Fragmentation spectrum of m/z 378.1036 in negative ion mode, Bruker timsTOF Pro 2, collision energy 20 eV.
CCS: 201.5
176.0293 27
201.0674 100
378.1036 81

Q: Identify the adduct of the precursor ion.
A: [M-H]-
Q: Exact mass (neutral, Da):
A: 379.1103
Q: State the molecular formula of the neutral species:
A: C19H17N5O2S
Q: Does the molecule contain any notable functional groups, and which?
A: amide, lactam, benzene ring, thiazole, pyrimidine
Q: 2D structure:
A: Cc1nc(-c2ncccn2)sc1C(=O)Nc1ccc2c(c1)CCCC(=O)N2
